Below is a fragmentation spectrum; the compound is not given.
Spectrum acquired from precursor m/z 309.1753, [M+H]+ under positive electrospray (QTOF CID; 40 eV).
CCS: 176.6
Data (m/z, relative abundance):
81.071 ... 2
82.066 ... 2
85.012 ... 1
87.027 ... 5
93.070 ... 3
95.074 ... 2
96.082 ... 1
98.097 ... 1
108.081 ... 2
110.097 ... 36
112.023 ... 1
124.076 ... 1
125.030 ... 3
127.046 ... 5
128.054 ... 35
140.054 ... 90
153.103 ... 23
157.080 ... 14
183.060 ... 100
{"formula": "C15H24N4OS", "smiles": "CCc1cnc(CCNC(=O)NC2CC23CCNCC3)s1"}
